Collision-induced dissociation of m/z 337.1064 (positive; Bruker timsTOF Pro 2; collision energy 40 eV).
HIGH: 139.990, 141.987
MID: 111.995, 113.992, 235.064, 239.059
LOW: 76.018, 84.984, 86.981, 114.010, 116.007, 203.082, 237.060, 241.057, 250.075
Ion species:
[M+H]+
Neutral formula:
C15H17ClN4O3
How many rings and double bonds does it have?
9
Functional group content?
amide; alcohol; pyridine; piperidine; aryl chloride
Candidate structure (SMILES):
C1CCN(C(=O)c2ccncc2Cl)CC1(O)Cc1nc(C)no1
